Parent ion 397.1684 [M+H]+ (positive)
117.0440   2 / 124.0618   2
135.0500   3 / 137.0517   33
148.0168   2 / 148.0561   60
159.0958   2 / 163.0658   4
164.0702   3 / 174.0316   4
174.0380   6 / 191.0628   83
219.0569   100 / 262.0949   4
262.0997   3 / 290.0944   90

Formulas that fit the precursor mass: C21H21FN4O3 (+3.4 ppm), C10H27ClF2N8O2S (-5.8 ppm), C23H22F2N2O2 (-9.6 ppm); 118 CHNOPSFCl formulas within 10 ppm
Elemental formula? C21H21FN4O3
Q: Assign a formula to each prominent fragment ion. 174.0380 C10H5FNO+, 137.0517 C7H6FN2+
For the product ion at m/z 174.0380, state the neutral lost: C11H17N3O2
Please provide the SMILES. Cc1ccc(NC(=O)CN(C)C(=O)CCc2nc(-c3ccc(F)cc3)no2)cc1
Which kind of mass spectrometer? Bruker timsTOF Pro 2
CE: stepped 20/40/60 eV
CCS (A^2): 190.5
